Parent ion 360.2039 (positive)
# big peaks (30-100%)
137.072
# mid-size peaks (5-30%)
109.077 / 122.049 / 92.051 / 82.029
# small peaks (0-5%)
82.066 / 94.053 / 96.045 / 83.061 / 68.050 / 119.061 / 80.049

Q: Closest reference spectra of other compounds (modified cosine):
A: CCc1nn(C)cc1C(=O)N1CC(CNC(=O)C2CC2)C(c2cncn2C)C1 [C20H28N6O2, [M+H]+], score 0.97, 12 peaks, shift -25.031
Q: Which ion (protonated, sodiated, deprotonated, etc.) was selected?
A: [M+H]+
Q: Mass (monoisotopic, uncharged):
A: 359.1957
Q: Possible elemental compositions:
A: C18H25N5O3 (+2.5 ppm), C10H30ClN9OS (-4.5 ppm), C13H26ClN9O (+4.8 ppm), C18H28ClF2N3 (+7.4 ppm), C15H26F5N3O (-8.3 ppm); 39 CHNOPSFCl formulas within 10 ppm
Q: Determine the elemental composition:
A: C18H25N5O3
Q: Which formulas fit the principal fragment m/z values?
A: 137.072 C7H9N2O+, 109.077 C6H9N2+, 92.051 C6H6N+, 82.066 C5H8N+, 82.029 C4H4NO+
Q: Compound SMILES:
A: CCc1nn(C)cc1C(=O)N1CCCCC1c1nnc(C2CCCO2)o1
Q: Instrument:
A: Bruker timsTOF Pro 2
Q: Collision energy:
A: 60 eV
Q: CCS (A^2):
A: 190.0
